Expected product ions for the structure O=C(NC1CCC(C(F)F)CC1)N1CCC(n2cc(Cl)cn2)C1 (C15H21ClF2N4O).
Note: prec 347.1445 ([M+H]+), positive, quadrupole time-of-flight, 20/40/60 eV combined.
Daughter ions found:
70.067:6 C4H8N+
103.007:3 C3H4ClN2+
113.077:2 C7H10F+
115.006:2
155.038:9
172.065:100
198.044:31 C8H9ClN3O+
347.145:47 C15H22ClF2N4O+
Collision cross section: 181.6
